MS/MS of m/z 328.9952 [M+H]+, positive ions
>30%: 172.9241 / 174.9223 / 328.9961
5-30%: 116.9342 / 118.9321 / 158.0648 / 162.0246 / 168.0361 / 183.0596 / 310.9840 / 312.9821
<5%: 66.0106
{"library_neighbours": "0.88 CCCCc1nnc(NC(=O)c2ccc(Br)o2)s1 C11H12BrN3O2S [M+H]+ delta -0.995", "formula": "C12H13BrN2O2S", "smiles": "CC(C)(C)c1csc(NC(=O)c2ccc(Br)o2)n1", "instrument": "Bruker timsTOF Pro 2", "collision_energy": "20/40/60 eV combined", "ccs": "167.1"}
